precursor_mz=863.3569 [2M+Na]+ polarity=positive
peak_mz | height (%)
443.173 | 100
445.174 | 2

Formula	C20H28N4O4S
Instrument	Bruker timsTOF Pro 2
Collision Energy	20/40/60 eV combined
Ccs	282.9
